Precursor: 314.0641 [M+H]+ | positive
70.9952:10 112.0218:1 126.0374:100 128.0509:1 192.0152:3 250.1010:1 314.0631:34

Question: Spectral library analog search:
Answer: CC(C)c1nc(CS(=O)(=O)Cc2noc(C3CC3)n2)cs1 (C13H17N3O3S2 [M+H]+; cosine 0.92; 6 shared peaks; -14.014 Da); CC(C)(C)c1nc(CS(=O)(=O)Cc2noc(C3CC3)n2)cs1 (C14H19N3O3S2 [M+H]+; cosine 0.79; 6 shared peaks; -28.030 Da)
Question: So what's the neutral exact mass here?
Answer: 313.0555
Question: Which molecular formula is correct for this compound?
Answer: C12H15N3O3S2
Question: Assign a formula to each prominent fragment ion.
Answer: 192.0152 C6H10NO2S2+; 126.0374 C6H8NS+
Question: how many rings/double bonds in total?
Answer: 7
Question: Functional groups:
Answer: sulfone, thiazole
Question: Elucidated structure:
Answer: CCc1nc(CS(=O)(=O)Cc2noc(C3CC3)n2)cs1
Question: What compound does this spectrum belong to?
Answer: 5-cyclopropyl-3-{[(2-ethyl-1,3-thiazol-4-yl)methanesulfonyl]methyl}-1,2,4-oxadiazole
Question: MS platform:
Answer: Bruker timsTOF Pro 2
Question: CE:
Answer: stepped 20/40/60 eV
